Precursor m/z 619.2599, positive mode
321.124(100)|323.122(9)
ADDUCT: [2M+Na]+
NEUTRAL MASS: 298.1351
FORMULA: C14H22N2O3S
FRAGMENTS: 321.124 C14H22N2NaO3S+
INSTRUMENT: Bruker timsTOF Pro 2
COLLISION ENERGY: 60 eV
CCS: 249.8
